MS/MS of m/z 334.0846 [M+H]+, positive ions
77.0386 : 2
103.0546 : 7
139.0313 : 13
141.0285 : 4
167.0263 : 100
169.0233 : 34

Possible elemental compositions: C17H16ClNO4 (+1.6 ppm), C15H12FN3O5 (+3.7 ppm), C11H11N9O2S (+5.0 ppm), C13H20NO5PS (-8.0 ppm); 79 CHNOPSFCl formulas within 10 ppm. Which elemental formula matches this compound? C17H16ClNO4. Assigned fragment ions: 167.0263 C9H8ClO+; 139.0313 C8H8Cl+; 103.0546 C8H7+. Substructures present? carboxylic acid, amide, benzene ring, aryl chloride. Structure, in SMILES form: Cc1cc(Cl)c(C(=O)Nc2cccc(OCC(=O)O)c2)cc1C. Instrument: Bruker timsTOF Pro 2. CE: 40 eV. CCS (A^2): 177.6.
